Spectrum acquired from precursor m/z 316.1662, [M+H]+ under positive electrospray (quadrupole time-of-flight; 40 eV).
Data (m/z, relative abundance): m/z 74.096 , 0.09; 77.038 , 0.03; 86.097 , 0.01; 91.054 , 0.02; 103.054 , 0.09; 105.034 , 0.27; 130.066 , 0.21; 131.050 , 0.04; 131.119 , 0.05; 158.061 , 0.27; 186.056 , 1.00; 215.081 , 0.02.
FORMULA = C17H21N3O3
SMILES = CC(C)CNC(=O)CNC(=O)Cc1cc(-c2ccccc2)on1
